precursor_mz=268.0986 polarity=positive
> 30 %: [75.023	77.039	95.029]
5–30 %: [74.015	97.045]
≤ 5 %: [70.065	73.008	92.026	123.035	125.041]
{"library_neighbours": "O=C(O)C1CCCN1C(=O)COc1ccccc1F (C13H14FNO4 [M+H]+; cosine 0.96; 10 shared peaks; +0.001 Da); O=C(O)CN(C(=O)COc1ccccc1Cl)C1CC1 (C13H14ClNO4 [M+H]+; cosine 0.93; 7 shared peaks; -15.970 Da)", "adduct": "[M+H]+", "formula": "C13H14FNO4", "fragments": "125.041 C7H6FO+; 97.045 C6H6F+; 95.029 C6H4F+; 92.026 C6H4O+; 77.039 C6H5+; 75.023 C6H3+; 74.015 C6H2+", "name": "2-[N-cyclopropyl-2-(2-fluorophenoxy)acetamido]acetic acid", "smiles": "O=C(O)CN(C(=O)COc1ccccc1F)C1CC1", "instrument": "Bruker timsTOF Pro 2", "collision_energy": "60 eV", "ccs": "156.6"}
